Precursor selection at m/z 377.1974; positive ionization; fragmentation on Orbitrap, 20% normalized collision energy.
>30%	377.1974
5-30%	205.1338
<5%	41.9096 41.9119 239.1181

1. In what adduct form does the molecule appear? [M+H]+
2. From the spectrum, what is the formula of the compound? C22H24N4O2
3. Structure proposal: Cn1ccc(CN2CCC(n3nc(-c4ccccc4)ccc3=O)CC2)cc1=O
